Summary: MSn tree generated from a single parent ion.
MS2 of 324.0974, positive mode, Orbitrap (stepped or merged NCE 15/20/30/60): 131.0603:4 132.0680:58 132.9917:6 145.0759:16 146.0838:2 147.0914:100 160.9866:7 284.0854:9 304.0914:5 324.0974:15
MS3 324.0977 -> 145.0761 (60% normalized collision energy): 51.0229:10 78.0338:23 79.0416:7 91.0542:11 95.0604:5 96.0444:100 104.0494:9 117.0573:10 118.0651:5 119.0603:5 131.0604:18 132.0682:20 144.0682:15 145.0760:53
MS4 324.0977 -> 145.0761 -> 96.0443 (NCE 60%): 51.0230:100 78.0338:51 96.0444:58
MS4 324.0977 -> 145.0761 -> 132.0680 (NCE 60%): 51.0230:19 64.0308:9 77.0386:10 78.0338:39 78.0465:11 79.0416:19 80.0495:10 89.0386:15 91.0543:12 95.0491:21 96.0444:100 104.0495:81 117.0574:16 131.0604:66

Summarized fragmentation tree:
C15H16F2N3OS+ -(C6H7F2NOS)-> C9H9N2+ -(CH)-> C8H8N2+
Question: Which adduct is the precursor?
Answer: [M+H]+
Question: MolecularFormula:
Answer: C15H15F2N3OS
Question: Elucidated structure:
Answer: Cc1ccnc(C(NC(=O)c2ccsc2C(F)F)C2CC2)n1
